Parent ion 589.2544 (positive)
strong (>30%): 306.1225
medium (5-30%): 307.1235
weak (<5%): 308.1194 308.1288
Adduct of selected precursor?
[2M+Na]+
What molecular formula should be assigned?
C16H17N3O2
State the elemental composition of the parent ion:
C32H34N6NaO4+
Instrument:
Bruker timsTOF Pro 2
Collision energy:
40 eV
Collision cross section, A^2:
247.4
